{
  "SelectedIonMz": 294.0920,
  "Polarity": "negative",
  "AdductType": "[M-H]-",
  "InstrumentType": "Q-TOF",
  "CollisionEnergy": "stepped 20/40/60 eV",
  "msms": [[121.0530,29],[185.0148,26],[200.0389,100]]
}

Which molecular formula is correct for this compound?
C13H17N3O3S
Which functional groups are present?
methoxy, sulfonamide, benzene ring, pyrazole
Q: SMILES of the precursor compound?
c1cc(OC)cc(C)c1S(=O)(=O)NC(C)c1cc[nH]n1
